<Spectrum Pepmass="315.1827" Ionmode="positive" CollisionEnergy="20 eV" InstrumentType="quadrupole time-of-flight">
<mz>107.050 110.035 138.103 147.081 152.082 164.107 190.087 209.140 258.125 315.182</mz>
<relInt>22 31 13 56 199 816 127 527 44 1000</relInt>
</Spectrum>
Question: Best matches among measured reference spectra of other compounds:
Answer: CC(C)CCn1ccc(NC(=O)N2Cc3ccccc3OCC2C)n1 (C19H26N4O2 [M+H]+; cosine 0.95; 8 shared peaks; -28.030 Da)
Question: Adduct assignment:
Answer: [M+H]+
Question: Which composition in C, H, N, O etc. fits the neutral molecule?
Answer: C17H22N4O2
Question: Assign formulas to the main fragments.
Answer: 209.140 C10H17N4O+; 164.107 C10H14NO+; 152.082 C7H10N3O+
Question: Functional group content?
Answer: urea, benzene ring, pyrazole
Question: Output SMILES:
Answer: CC1CN(C(=O)Nc2ccn(C(C)C)n2)Cc2ccccc2O1
